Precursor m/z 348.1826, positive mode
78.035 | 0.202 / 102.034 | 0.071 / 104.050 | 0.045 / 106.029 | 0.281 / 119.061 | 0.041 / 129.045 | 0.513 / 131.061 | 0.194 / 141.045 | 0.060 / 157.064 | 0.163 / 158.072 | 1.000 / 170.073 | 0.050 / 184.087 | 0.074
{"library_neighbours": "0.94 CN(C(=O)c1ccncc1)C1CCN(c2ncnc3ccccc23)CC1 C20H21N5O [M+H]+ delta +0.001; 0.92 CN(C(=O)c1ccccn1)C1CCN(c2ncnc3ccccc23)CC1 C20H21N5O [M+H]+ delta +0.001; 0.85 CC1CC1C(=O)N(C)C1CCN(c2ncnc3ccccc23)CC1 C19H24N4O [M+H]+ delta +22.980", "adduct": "[M+H]+", "candidate_formulas": "C20H21N5O (+2.1 ppm), C14H28F3NO3S (+3.2 ppm), C12H25N7O3S (+3.9 ppm), C14H23F2N5O3 (-4.5 ppm); 40 CHNOPSFCl formulas within 10 ppm", "formula": "C20H21N5O", "smiles": "CN(C(=O)c1cccnc1)C1CCN(c2ncnc3ccccc23)CC1", "instrument": "Bruker timsTOF Pro 2", "collision_energy": "60 eV", "ccs": "186.0"}
